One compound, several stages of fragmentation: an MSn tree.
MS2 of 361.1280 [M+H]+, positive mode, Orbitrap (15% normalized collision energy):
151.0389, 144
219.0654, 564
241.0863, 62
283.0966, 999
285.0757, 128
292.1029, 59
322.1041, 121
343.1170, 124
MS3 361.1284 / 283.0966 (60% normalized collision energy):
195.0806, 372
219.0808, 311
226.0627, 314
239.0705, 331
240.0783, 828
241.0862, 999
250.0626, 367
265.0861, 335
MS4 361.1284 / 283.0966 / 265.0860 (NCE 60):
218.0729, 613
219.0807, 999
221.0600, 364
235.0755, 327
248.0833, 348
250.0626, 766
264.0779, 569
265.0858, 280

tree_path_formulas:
C19H21O7+, minus C2H6O3 gives C17H15O4+, minus H2O gives C17H13O3+
Q: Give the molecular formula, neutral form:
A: C19H20O7
Q: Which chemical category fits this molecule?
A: Organoheterocyclic compounds > Benzofurans
Q: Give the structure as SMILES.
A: C1=CC(O)C2(Oc3cc(C)cc(O)c3C2=O)C(C(=O)OC)C1CC(C)=O
